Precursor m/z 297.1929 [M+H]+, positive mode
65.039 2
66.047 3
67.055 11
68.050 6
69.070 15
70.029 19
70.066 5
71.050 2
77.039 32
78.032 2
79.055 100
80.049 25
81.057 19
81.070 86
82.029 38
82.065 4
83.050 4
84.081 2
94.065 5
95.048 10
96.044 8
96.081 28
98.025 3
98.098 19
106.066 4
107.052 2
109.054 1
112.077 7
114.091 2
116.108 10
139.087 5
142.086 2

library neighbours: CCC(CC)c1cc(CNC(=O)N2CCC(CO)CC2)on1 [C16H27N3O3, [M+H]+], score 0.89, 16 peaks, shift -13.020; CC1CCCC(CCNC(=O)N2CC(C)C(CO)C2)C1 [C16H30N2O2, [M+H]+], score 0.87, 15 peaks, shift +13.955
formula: C14H24N4O3
groups: alcohol; urea; pyrrolidine
smiles: CC(C)c1noc(CCNC(=O)N2CC(C)C(CO)C2)n1
name: (3S,4S)-3-(hydroxymethyl)-4-methyl-N-{2-[3-(propan-2-yl)-1,2,4-oxadiazol-5-yl]ethyl}pyrrolidine-1-carboxamide
instrument: Bruker timsTOF Pro 2
collision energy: 60 eV
ccs: 173.3
